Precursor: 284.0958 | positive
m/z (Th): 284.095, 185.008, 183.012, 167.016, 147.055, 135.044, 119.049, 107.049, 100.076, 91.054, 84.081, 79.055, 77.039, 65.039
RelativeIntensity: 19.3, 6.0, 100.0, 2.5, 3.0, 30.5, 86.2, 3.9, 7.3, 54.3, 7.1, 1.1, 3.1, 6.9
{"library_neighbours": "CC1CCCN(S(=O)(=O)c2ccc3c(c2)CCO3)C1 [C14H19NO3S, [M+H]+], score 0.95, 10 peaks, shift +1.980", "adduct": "[M+H]+", "candidate_formulas": "C11H11F2N5O2 (+1.6 ppm), C13H17NO4S (+2.5 ppm), C7H18N5O3PS (+6.1 ppm), C10H15F2NO6 (+6.3 ppm); 25 CHNOPSFCl formulas within 10 ppm", "formula": "C13H17NO4S", "fragments": "183.012 C8H7O3S+, 119.049 C8H7O+, 91.054 C7H7+", "smiles": "c12cc(S(=O)(=O)N3CCOC(C)C3)ccc1OCC2", "instrument": "Bruker timsTOF Pro 2", "collision_energy": "20/40/60 eV combined", "ccs": "160.2"}
